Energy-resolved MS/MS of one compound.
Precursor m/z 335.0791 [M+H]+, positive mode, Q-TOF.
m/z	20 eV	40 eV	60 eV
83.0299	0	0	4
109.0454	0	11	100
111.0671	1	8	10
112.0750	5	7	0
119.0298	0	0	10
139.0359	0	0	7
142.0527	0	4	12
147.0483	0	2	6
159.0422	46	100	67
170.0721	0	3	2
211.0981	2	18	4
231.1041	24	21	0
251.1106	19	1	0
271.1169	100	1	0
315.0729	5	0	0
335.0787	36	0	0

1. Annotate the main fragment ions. 159.0422 C8H6F3+; 109.0454 C7H6F+
2. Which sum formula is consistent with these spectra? C12H13F3N4O2S
3. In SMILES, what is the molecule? Cc1nc(NS(=O)(=O)Cc2ccccc2C(F)(F)F)n(C)n1
4. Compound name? N-(1,3-dimethyl-1H-1,2,4-triazol-5-yl)-1-[2-(trifluoromethyl)phenyl]methanesulfonamide
